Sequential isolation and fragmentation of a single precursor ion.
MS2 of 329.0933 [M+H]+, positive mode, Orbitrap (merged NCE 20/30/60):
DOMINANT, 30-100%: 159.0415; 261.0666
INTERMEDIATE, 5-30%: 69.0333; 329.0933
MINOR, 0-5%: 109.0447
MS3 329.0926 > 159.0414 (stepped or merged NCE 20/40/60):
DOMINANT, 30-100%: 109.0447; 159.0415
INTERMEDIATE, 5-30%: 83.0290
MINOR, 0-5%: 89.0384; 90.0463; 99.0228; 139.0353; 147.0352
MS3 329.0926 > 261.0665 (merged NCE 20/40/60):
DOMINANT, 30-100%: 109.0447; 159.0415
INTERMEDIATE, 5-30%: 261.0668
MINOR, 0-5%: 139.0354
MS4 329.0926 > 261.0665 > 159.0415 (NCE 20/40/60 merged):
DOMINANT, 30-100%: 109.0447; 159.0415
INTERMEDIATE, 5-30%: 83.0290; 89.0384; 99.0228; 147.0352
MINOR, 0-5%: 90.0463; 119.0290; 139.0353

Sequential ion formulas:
C15H16F3N2OS+ -(C7H10N2OS)-> C8H6F3+
C15H16F3N2OS+ -(C4H4O)-> C11H12F3N2S+ -(C3H6N2S)-> C8H6F3+
Formula: C15H15F3N2OS
Name: GNF-Pf-2365
Smiles: O=C(C1CC1)N1CCN=C1SCc1ccc(C(F)(F)F)cc1
